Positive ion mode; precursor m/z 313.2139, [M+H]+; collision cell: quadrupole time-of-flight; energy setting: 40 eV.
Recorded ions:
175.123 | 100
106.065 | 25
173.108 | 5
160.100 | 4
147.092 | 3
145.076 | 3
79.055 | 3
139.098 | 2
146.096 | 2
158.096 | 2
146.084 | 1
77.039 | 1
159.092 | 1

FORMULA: C17H24N6
SMILES: c1(N2CCCC2)nc(C)ccc1CNc1ccnc(N(C)C)n1
NAME: N2,N2-dimethyl-N4-{[6-methyl-2-(pyrrolidin-1-yl)pyridin-3-yl]methyl}pyrimidine-2,4-diamine
